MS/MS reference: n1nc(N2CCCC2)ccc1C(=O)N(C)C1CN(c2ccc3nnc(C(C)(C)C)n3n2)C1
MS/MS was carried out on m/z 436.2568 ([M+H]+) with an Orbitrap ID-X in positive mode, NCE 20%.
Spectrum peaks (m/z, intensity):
164.1183 49
177.1138 55 C9H13N4+
204.1245 458 C10H14N5+
205.1322 768 C10H15N5+
230.1400 28 C12H16N5+
231.1243 84 C12H15N4O+
232.1320 44
233.1398 999 C12H17N4O+
237.1221 21
245.1398 202 C13H17N4O+
273.1461 50 C13H17N6O+
285.1455 26 C14H17N6O+
340.1879 255
436.2563 737 C22H30N9O+
